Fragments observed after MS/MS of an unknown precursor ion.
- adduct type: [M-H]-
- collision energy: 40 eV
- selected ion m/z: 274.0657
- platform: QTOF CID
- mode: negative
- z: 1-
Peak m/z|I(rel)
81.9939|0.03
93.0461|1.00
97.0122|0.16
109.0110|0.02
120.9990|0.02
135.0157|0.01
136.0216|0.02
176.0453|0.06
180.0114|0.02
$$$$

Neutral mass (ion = [M-H]-): 274.0657 + 1.0073 = 275.0730 Da.
Formula: C13H13N3O2S, +0.5 ppm, RDBE 9 (one of 33 candidates at 10 ppm).
Peak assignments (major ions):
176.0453 C8H6N3O2-, loss of C5H6S
97.0122 C5H5S-, loss of C8H7N3O2
93.0461 C5H5N2-, loss of C8H7NO2S
81.9939 C3NO2-, loss of C10H12N2S
Portions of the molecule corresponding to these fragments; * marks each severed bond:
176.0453 *C(=O)NCC(=O)Nc1ccncc1
97.0122 *c1ccc(C)s1
93.0461 *Nc1ccncc1
81.9939 *C(=O)CNC(*)=O
Record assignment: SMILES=Cc1ccc(C(=O)NCC(=O)Nc2ccncc2)s1; formula=C13H13N3O2S
